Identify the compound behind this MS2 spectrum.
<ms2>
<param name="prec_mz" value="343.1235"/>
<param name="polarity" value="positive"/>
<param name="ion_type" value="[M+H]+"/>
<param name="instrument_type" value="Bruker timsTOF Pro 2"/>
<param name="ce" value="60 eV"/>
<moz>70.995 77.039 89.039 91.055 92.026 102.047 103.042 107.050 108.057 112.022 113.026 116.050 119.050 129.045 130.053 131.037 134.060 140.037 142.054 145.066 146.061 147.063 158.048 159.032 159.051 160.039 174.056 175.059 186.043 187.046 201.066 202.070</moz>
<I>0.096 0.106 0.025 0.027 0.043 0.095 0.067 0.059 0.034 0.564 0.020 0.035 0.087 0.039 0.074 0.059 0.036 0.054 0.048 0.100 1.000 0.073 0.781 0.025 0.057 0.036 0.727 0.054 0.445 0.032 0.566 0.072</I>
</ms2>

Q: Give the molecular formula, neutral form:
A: C17H18N4O2S
Q: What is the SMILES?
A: COc1ccc(-c2n[nH]cc2C(=O)N(C)Cc2csc(C)n2)cc1
Q: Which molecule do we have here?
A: 3-(4-methoxyphenyl)-N-methyl-N-[(2-methyl-1,3-thiazol-4-yl)methyl]-1H-pyrazole-4-carboxamide
